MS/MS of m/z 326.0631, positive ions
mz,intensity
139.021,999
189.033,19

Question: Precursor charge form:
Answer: [M+H]+
Question: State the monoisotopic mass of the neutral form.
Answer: 325.0555
Question: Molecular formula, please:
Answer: C13H15N3O3S2
Question: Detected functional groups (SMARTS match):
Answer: amide, sulfonamide, thiophene, imidazole
Question: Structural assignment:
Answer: Cc1scc(C(=O)NS(=O)(=O)c2cnc3n2CCC3)c1C
Question: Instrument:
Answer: Orbitrap ID-X
Question: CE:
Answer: NCE 20%
